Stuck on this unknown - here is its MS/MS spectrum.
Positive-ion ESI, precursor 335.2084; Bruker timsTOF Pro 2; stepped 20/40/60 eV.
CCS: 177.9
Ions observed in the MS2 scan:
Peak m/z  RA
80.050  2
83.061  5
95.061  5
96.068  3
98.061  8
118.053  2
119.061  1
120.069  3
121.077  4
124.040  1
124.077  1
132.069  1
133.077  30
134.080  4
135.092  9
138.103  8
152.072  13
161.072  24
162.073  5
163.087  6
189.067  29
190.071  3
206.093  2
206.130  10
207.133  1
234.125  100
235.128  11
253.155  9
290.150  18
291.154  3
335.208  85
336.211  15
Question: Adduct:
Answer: [M+H]+
Question: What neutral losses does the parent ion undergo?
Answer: C2H7N (dimethylamine or ethylamine) to 290.150
Question: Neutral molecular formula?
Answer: C17H26N4O3
Question: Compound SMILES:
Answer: CCN1C(=O)CCC(C(=O)N2CCCCCO2)C1c1nccn1C
